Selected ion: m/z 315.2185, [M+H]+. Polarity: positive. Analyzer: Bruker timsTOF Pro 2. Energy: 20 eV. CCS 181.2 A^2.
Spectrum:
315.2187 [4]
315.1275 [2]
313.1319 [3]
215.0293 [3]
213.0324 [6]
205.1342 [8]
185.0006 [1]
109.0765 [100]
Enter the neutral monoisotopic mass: 314.2107
The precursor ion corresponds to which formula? C18H27N4O+
Formula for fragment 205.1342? C12H17N2O+
State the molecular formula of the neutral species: C18H26N4O
RDB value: 8
Structure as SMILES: CCOc1ccccc1N1CCN(Cc2cn(C)nc2C)CC1
